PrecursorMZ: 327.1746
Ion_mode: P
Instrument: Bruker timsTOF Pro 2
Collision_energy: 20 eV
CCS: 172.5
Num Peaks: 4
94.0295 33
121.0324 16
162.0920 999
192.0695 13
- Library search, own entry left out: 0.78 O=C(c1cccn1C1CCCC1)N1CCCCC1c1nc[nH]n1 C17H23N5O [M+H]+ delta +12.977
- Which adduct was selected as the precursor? [M+H]+
- Give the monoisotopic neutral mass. 326.1664
- What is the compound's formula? C16H26N2O3S
- What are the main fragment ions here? 162.0920 C10H12NO+; 94.0295 C5H4NO+
- Molecular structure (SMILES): CCN(C(=O)c1cccn1C1CCCC1)C(C)CS(C)(=O)=O
